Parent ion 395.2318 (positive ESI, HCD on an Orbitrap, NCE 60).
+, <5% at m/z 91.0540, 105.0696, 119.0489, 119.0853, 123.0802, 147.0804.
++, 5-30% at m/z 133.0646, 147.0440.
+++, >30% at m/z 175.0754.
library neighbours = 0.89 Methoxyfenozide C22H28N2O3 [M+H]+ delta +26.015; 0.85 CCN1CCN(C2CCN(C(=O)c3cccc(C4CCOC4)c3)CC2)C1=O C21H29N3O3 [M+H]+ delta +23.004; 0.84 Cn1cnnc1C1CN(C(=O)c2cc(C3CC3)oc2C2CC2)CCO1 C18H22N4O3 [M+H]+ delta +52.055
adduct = [M+H]+
neutral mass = 394.2256
formula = C24H30N2O3
precursor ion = C24H31N2O3+
smiles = c12c(ccc(C(=O)NN(C(=O)c3cc(C)cc(C)c3)C(C)(C)C)c1C)OCCC2
name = chromafenozide
